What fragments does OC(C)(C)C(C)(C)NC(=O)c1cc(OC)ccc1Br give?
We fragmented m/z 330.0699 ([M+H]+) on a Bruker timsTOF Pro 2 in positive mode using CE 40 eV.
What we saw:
Intense	108.0576 [C7H8O+],186.9757 [C7H8BrO+],212.9553 [C8H6BrO2+],229.9820 [C8H9BrNO2+]
Moderate	83.0860 [C6H11+],154.9492 [C6H4Br+],169.9370 [C6H3BrO+],171.9523 [C6H5BrO+],184.9605 [C7H6BrO+]
Faint	78.0467 [C6H6+],151.0628 [C8H9NO2+]
Ion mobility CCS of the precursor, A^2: 164.0
